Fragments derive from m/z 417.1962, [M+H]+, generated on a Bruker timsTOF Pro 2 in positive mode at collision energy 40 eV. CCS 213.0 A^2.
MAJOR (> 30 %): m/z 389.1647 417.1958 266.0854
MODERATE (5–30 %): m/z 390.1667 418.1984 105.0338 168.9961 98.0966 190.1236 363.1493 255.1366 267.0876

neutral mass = 416.1882
neutral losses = C2H4 (ethylene) to 389.1647
diagnostic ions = 105.0338 = benzoyl
formula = C21H28N4O3S
rdbe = 10
groups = amide; sulfonamide; benzene ring; pyrazole
smiles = Cn1nc(C2CCC2)cc1NC(=O)c1cccc(S(=O)(=O)N2CCCCCC2)c1
